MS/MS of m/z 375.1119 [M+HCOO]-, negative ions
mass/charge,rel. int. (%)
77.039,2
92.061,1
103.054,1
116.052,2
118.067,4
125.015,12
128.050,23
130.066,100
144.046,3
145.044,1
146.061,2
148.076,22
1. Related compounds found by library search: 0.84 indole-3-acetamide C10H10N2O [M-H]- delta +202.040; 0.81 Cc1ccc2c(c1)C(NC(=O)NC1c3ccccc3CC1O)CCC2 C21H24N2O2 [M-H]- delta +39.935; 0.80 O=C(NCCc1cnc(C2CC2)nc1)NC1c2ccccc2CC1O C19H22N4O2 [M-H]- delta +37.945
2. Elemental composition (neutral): C18H19ClN2O2
3. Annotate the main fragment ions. 148.076 C9H10NO-, 130.066 C9H8N-, 128.050 C9H6N-
4. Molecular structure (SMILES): Cc1cc(CNC(=O)NC2c3ccccc3CC2O)ccc1Cl
5. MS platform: Bruker timsTOF Pro 2
6. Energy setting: 60 eV
7. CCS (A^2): 192.0
